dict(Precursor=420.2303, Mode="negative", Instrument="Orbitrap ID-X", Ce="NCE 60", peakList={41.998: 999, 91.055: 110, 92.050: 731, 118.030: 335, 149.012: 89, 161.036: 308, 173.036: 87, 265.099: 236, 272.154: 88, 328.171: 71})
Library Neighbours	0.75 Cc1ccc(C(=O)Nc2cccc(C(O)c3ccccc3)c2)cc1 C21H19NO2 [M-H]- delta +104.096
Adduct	[M-H]-
Formula	C25H31N3O3
Fragments	265.099 C16H13N2O2-; 161.036 C8H5N2O2-; 118.030 C7H4NO-; 92.050 C6H6N-; 41.998 CNO-
Diagnostic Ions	41.998 = cyanate
Smiles	O=C(NCCc1ccccc1)c1ccc(NC(=O)N2CCC(C3CCOCC3)C2)cc1
